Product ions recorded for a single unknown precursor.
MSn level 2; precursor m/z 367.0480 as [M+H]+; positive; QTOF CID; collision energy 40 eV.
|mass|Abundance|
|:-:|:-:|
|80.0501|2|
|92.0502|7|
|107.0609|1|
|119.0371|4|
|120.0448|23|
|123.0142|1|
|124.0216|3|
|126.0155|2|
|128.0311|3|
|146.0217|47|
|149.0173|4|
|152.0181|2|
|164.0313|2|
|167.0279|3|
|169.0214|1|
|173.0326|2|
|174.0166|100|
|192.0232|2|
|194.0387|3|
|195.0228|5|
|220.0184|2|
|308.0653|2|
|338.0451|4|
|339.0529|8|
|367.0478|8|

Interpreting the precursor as [M+H]+ gives M = 367.0480 - 1.0073, i.e. 366.0407 Da.
Formula: C15H9F3N4O2S, +2.4 ppm, RDBE 12 (one of 173 candidates at 10 ppm).
Breaking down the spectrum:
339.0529 C14H10F3N4OS+, loss of carbon monoxide (CO)
338.0451 C14H9F3N4OS+, loss of CHO
174.0166 C7H3F3NO+, loss of C8H7N3OS
149.0173 C7H5N2S+, loss of C8H5F3N2O2
146.0217 C6H3F3N+, loss of C9H7N3O2S
128.0311 C6H4F2N+, loss of C9H6FN3O2S
Bond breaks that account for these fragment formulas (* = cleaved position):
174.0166 *C(=O)c1ccc(C(F)(F)F)nc1
146.0217 *c1ccc(C(F)(F)F)nc1
The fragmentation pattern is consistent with O=C(Nc1nnc(C=Cc2ccco2)s1)c1ccc(C(F)(F)F)nc1, formula C15H9F3N4O2S.
